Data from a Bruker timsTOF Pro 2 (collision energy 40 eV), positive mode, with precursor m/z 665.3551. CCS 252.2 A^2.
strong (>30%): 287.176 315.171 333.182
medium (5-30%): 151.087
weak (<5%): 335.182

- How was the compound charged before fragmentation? [2M+H]+
- Which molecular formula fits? C18H24N2O4
- Fragment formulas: 333.182 C18H25N2O4+, 315.171 C18H23N2O3+, 287.176 C17H23N2O2+, 151.087 C8H11N2O+
- Which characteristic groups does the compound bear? carboxylic acid; amide; benzene ring
- What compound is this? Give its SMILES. CNC(=O)c1ccc(NC(=O)CC2(C(=O)O)CCCCCC2)cc1
